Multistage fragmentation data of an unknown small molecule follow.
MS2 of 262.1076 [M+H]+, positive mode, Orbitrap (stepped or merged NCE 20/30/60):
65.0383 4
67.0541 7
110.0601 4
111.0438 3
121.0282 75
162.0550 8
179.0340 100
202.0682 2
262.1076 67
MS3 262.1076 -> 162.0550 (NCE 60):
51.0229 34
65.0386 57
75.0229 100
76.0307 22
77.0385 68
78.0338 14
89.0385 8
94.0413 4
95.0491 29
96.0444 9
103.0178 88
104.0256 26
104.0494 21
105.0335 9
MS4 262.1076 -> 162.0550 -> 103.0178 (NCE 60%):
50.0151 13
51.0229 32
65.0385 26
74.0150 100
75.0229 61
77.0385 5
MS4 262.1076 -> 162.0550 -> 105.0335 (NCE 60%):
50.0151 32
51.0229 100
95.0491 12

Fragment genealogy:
C14H16NO4+ -(C5H8O2)-> C9H8NO2+ -(C2H5NO)-> C7H3O+
C14H16NO4+ -(C5H8O2)-> C9H8NO2+ -(C2H3NO)-> C7H5O+
formula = C14H15NO4
smiles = O=C(O)COc1ccc(C(=O)N2CC=CCC2)cc1
